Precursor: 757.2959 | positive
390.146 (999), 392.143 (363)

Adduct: [2M+Na]+
Neutral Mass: 367.1550
Formula: C19H26ClNO4
Instrument: Bruker timsTOF Pro 2
Collision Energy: 20/40/60 eV combined
Ccs: 273.4
